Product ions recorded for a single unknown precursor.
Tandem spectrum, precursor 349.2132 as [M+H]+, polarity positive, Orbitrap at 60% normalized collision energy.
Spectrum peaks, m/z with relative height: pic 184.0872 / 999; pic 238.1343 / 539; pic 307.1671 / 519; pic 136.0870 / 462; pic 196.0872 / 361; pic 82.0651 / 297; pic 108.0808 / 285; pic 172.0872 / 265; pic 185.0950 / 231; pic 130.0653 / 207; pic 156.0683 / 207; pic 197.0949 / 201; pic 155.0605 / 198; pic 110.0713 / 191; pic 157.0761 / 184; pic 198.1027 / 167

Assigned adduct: [M+H]+. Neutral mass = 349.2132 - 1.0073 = 348.2059 Da.
14 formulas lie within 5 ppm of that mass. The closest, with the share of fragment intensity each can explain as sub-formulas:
C12H25F5N6 -0.5 ppm, 28%
C20H24N6 -0.9 ppm, 100%
C12H28N8O2S +0.9 ppm, 23%
C17H25FN6O -4.2 ppm, 73%
C19H28F4O -4.9 ppm, 52%
Best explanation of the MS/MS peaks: C20H24N6 (-0.9 ppm, RDBE 12).
Consistent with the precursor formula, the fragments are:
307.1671 C17H19N6+, loss of propene (C3H6)
238.1343 C15H16N3+, loss of C5H9N3
196.0872 C12H10N3+, loss of C8H15N3
184.0872 C11H10N3+, loss of C9H15N3
172.0872 C10H10N3+, loss of C10H15N3
136.0870 C7H10N3+, loss of C13H15N3
82.0651 C5H8N+, loss of C15H17N5
These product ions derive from CC(C)n1cnnc1C1CCN(c2ccnc(-c3ccccc3)n2)CC1, molecular formula C20H24N6.
